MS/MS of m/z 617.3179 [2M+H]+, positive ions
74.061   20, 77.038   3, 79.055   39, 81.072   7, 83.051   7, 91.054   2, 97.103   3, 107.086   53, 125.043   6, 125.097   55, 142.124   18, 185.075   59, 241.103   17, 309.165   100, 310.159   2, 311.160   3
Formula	C16H24N2O2S
Fragments	185.075 C8H13N2OS+, 142.124 C8H16NO+, 125.097 C8H13O+, 125.043 C7H9S+, 107.086 C8H11+, 83.051 C5H7O+, 79.055 C6H7+, 74.061 C3H8NO+
Groups	urea; thiophene
Smiles	CC(CNC(=O)NC1CCOC(C2CC2)C1)c1ccsc1
Instrument	Bruker timsTOF Pro 2
Collision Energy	40 eV
Ccs	254.1
